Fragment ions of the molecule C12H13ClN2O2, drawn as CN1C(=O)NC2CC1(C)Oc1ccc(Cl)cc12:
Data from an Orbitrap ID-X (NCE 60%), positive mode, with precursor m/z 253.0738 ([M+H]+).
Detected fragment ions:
ions <- data.frame(mz = c(56.049, 115.054, 116.062, 144.057, 179.026),
  intensity = c(3, 9, 12, 8, 100))
